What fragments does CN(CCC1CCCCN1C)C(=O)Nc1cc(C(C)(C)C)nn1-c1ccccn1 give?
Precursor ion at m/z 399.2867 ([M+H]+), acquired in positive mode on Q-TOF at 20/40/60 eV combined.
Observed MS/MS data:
| m/z | rel. int. |
|---|---|
| 78.034 | 2 |
| 126.128 | 3 |
| 144.056 | 4 |
| 157.171 | 11 |
| 187.062 | 11 |
| 228.101 | 3 |
| 243.126 | 100 |
| 399.287 | 26 |
Ion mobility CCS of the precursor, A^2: 204.6
